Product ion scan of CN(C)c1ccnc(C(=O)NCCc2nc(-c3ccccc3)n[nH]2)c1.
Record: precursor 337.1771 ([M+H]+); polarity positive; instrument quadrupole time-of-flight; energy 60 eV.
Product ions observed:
mz <- c(79.0423, 92.0498, 104.0500, 106.0531, 119.0609, 121.0768, 148.0877, 172.0873)
int <- c(15, 13, 29, 31, 15, 100, 19, 54)
